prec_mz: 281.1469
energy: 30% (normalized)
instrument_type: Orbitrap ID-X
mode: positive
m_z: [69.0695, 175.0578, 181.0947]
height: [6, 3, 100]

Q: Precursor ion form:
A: [M+Na]+
Q: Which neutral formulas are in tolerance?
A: C12H22N2O4 (-1.1 ppm), C13H23FN2S (+4.2 ppm)
Q: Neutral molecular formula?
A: C12H22N2O4
Q: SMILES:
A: CC(C)(C)OC(=O)NC(CO)CC1CCNC1=O
